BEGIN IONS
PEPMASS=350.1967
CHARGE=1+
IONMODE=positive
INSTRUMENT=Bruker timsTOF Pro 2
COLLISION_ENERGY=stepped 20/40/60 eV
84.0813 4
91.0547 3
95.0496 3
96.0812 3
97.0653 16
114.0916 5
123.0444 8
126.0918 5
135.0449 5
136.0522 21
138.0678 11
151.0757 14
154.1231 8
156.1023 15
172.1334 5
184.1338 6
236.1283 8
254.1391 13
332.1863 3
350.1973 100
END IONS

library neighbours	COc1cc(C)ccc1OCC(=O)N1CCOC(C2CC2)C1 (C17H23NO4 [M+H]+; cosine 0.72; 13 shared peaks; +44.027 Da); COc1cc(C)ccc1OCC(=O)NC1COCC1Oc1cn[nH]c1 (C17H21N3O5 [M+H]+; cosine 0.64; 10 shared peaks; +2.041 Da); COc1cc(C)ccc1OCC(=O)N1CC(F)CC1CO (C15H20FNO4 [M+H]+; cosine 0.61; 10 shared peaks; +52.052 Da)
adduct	[M+H]+
candidate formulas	C19H27NO5 (+1.4 ppm), C20H23N5O (-2.4 ppm), C14H28ClN5O3 (+3.9 ppm), C19H28ClN3O (-7.6 ppm), C17H26F3NO3 (+8.4 ppm); 30 CHNOPSFCl formulas within 10 ppm
formula	C19H27NO5
smiles	COc1cc(C)ccc1OCC(=O)N1CC(C)OC2(CCOCC2)C1
name	2-(2-methoxy-4-methylphenoxy)-1-{2-methyl-1,9-dioxa-4-azaspiro[5.5]undecan-4-yl}ethan-1-one
